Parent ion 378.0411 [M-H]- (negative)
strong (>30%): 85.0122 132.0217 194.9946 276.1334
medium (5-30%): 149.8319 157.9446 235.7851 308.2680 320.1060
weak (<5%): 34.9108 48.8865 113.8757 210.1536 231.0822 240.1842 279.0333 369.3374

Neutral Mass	379.0481
Candidate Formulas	C13H13ClF3N5OS (+0.6 ppm), C8H16ClF2N7O2S2 (+5.3 ppm), C12H14F5NO5S (-7.7 ppm); 159 CHNOPSFCl formulas within 10 ppm
Formula	C13H13ClF3N5OS
Fragments	194.9946 C6H3ClF3N2-
Smiles	CCc1nnsc1C(=O)NCCNc1ncc(C(F)(F)F)cc1Cl
Name	N-(2-{[3-chloro-5-(trifluoromethyl)pyridin-2-yl]amino}ethyl)-4-ethyl-1,2,3-thiadiazole-5-carboxamide
Instrument	Bruker timsTOF Pro 2
Collision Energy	40 eV
Ccs	187.4
